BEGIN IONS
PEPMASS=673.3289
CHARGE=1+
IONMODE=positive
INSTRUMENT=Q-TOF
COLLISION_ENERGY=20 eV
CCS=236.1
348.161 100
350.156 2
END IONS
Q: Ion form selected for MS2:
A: [2M+Na]+
Q: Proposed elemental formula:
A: C17H27NO3S
Q: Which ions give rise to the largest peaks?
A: 348.161 C17H27NNaO3S+
